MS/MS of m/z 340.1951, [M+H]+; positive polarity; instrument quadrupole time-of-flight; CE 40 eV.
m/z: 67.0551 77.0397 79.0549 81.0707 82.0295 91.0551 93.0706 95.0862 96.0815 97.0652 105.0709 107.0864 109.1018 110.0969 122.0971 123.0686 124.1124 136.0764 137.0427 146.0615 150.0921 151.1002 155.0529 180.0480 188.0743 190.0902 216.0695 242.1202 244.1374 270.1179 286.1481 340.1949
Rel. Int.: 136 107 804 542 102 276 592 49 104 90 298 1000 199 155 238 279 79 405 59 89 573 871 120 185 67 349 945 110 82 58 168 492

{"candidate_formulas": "C18H29NO3S (+3.0 ppm), C19H22FN5 (+5.6 ppm), C18H26FNO4 (+9.5 ppm); 25 CHNOPSFCl formulas within 10 ppm", "formula": "C18H29NO3S", "fragments": "216.0695 C9H14NO3S+; 151.1002 C9H13NO+; 107.0864 C8H11+; 93.0706 C7H9+; 79.0549 C6H7+", "smiles": "O=C(C(C1CCC1)C1CCC1)N1CCCC2(CCS(=O)(=O)C2)C1"}
